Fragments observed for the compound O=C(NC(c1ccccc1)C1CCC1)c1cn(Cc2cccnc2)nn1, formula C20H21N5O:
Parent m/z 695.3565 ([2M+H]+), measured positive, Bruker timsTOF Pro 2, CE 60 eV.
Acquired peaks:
30-100%: 91.0547; 145.1011 | 5-30%: 92.0490; 93.0583; 187.0609; 204.0890 | 0-5%: 67.0544; 109.0748; 131.0620; 133.0756; 149.0400; 159.0561
